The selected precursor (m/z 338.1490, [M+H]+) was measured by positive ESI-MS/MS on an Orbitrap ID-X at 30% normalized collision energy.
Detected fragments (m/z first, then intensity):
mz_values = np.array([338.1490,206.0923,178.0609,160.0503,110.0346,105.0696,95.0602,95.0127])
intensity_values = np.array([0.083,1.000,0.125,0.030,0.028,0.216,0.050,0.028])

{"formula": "C19H19N3O3", "smiles": "Cc1ccccc1CC(=O)N1CCC(c2noc(-c3ccco3)n2)C1"}
